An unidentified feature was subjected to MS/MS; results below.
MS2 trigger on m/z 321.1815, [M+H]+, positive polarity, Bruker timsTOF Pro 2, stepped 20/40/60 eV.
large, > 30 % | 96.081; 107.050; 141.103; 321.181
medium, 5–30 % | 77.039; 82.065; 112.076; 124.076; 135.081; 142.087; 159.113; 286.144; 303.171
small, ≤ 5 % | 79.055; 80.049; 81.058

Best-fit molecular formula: C17H24N2O4
Which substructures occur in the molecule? amide, alcohol, benzene ring, piperidine
Annotation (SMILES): CCOc1ccc(CC(=O)N2CCCC(O)(CC(N)=O)C2)cc1
